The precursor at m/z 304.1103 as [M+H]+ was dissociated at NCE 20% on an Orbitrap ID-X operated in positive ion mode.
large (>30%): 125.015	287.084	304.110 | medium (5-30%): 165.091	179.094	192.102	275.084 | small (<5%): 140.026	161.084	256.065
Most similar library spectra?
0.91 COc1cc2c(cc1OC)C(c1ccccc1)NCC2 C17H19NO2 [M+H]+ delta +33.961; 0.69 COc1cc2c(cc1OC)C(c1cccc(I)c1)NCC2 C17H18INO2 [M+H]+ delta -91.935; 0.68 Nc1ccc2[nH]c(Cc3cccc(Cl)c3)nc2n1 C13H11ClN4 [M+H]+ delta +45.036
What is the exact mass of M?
303.1026
Which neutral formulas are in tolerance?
C9H20Cl2FN5O (+0.4 ppm), C17H18ClNO2 (+1.4 ppm), C14H19ClFNO3 (-2.4 ppm), C12H19Cl2N5 (+4.2 ppm), C13H11F2N7 (-4.5 ppm); 21 CHNOPSFCl formulas within 5 ppm
Which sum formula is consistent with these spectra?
C17H18ClNO2
Which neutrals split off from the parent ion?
H3N (ammonia) to 287.084
Any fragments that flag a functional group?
125.015 = chlorobenzyl
Proposed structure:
COc1cc2c(cc1OC)C(c1ccc(Cl)cc1)NCC2
